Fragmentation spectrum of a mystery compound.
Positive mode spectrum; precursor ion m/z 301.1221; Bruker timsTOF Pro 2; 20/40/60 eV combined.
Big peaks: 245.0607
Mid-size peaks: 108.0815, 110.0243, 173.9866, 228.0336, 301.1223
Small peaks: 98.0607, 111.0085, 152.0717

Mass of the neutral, [M+H]+ basis: 301.1221 - 1.0073 = 300.1148 Da
Against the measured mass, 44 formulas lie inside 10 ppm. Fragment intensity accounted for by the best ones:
C11H14F2N6O2 +0.6 ppm, 94%
C12H18FN4O2P -1.1 ppm, 100%
C13H20N2O4S +1.5 ppm, 100%
C13H18ClFN4O -1.6 ppm, 100%
C10H21FN2O5S -2.3 ppm, 100%
Rather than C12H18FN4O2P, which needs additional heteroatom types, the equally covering C13H20N2O4S is selected (+1.5 ppm, RDBE 5).
Assign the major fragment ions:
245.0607 C9H13N2O4S+, loss of butene (C4H8)
228.0336 C9H10NO4S+, loss of C4H11N
173.9866 C5H4NO4S+, loss of C8H17N
110.0243 C5H4NO2+, loss of C8H17NO2S
108.0815 C7H10N+, loss of C6H11NO4S
The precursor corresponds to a C13H20N2O4S species with structure CC(C)(C)NS(=O)(=O)c1ccc(C(=O)N2CCCC2)o1.
